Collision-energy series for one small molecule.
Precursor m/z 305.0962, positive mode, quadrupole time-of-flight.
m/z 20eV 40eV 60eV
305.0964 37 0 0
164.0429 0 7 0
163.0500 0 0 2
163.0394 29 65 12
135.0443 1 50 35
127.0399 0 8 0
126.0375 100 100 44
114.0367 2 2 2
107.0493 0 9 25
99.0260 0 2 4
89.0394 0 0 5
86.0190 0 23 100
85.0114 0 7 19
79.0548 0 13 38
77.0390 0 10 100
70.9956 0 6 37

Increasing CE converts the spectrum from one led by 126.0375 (C6H8NS+) to one led by 77.0390 (C6H5+).
Ion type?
[M+H]+
Which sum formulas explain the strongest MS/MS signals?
163.0394 C9H7O3+; 135.0443 C8H7O2+; 126.0375 C6H8NS+; 107.0493 C7H7O+; 79.0548 C6H7+; 77.0390 C6H5+
Top-ranked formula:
C15H16N2O3S
Translate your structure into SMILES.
Cc1cc(C(=O)O)cc(C(=O)NCc2nc(C)c(C)s2)c1
Assigned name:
3-{[(4,5-dimethyl-1,3-thiazol-2-yl)methyl]carbamoyl}-5-methylbenzoic acid
